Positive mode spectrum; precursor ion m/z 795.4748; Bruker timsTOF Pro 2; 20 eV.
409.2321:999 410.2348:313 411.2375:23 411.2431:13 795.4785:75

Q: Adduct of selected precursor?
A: [2M+Na]+
Q: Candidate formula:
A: C20H30N6O2
